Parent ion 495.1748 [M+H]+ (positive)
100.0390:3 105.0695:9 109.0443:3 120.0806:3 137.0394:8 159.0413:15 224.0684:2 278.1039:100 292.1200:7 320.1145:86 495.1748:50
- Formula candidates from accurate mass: C25H21F3N6O2 (-0.6 ppm), C12H28F6N8O2S2 (-1.1 ppm), C22H23ClN10O2 (-3.8 ppm), C18H35FO10S2 (+4.0 ppm); 186 CHNOPSFCl formulas within 5 ppm
- Which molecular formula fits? C25H21F3N6O2
- Identify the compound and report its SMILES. COc1ccc(-c2cc3c4nnc(CCC(=O)NCc5ccccc5C(F)(F)F)n4ccn3n2)cc1
- MS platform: Orbitrap ID-X
- Collision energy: merged NCE 20/45/60
